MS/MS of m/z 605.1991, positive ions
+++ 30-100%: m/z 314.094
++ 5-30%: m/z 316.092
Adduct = [2M+Na]+
Neutral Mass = 291.1041
Formula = C14H17N3O2S
Instrument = Bruker timsTOF Pro 2
Collision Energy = 20 eV
Ccs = 245.8
